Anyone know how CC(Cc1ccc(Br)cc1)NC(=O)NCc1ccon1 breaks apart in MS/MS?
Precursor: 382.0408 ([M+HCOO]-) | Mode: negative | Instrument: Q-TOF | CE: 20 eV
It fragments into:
> 30 %: m/z 336.034; 140.047
5–30 %: m/z 382.045; 166.060; 68.014
